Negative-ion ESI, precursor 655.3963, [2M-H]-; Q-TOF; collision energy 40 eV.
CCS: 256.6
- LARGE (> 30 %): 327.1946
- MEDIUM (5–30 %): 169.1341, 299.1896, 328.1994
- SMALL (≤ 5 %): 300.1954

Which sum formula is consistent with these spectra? C17H24N6O
Functional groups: amide, tertiary amine, benzene ring
Any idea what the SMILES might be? CC(C(=O)NCc1ccc(-c2nnn[nH]2)cc1)N1CCCCCC1
